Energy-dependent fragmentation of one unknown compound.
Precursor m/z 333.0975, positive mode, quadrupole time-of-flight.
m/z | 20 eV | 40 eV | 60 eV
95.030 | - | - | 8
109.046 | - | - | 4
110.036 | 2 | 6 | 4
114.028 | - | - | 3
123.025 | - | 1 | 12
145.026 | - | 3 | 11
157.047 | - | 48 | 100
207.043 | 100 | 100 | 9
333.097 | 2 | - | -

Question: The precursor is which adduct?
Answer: [M+H]+
Question: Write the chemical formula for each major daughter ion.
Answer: 207.043 C9H7F4O+
Question: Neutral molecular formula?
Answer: C13H12F4N4O2
Question: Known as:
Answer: 3-(1H-pyrazol-3-yl)-1-[(1R)-2,2,2-trifluoro-1-(3-fluoro-4-methoxyphenyl)ethyl]urea
Question: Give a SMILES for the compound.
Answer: COc1ccc(C(NC(=O)Nc2cc[nH]n2)C(F)(F)F)cc1F
